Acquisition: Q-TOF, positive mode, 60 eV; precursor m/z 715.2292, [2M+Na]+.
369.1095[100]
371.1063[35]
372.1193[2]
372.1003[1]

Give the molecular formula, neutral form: C17H19ClN4O2.
